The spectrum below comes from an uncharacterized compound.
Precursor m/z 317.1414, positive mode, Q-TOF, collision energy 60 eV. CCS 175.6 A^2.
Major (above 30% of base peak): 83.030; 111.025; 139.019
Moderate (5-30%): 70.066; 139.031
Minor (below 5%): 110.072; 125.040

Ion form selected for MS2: [M+H]+
Neutral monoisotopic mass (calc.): 316.1336
Write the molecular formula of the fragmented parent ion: C16H18FN4O2+
Fragment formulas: 139.019 C7H4FO2+, 125.040 C7H6FO+, 111.025 C6H4FO+, 83.030 C5H4F+, 70.066 C4H8N+
m/z 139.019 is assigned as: C7H4FO2+
m/z 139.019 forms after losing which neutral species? C9H14N4
Key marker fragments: 70.066 = pyrrolinium (proline/pyrrolidine immonium)
Elemental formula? C16H17FN4O2
Calculate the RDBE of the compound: 10
Does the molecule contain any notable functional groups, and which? amide; phenol; benzene ring; pyrrolidine; aryl fluoride
Predicted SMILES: O=C(c1ccc(O)c(F)c1)N1CCC(n2cc(C3CC3)nn2)C1
Title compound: 4-[3-(4-cyclopropyl-1H-1,2,3-triazol-1-yl)pyrrolidine-1-carbonyl]-2-fluorophenol
